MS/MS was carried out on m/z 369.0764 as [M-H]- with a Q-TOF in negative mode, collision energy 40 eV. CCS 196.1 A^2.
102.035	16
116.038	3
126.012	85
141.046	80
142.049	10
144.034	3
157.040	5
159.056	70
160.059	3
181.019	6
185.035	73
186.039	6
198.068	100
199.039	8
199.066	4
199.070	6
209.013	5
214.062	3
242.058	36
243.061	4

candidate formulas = C18H15ClN4O3 (+1.1 ppm), C24H18S2 (-3.6 ppm), C24H12F2O2 (+8.5 ppm); 160 CHNOPSFCl formulas within 10 ppm
formula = C18H15ClN4O3
smiles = Cc1nnc(-c2ccc(C(=O)NCC(=O)Nc3ccc(Cl)cc3)cc2)o1
